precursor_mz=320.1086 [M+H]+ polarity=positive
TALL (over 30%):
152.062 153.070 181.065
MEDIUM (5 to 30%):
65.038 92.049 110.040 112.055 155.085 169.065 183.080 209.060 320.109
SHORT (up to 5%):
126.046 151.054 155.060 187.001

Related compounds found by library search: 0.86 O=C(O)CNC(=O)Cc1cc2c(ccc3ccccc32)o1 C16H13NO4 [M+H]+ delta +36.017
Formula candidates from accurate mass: C20H14FNO2 (+1.5 ppm), C10H23FNO5PS (-1.7 ppm), C10H21ClF2N3O2P (-4.6 ppm); 30 CHNOPSFCl formulas within 5 ppm
Elemental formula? C20H14FNO2
Major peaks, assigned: 209.060 C14H9O2+, 183.080 C13H11O+, 181.065 C13H9O+, 155.085 C12H11+, 153.070 C12H9+, 152.062 C12H8+, 112.055 C6H7FN+, 110.040 C6H5FN+
Which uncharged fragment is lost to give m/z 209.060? C6H6FN
Substructures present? amide, benzene ring, furan, aryl fluoride
Structure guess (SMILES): O=C(Cc1coc2ccc3ccccc3c12)Nc1ccccc1F
Instrument: Orbitrap ID-X, MSn scans merged into one pseudo-MS2
Energy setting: merged NCE 20/30/40/60
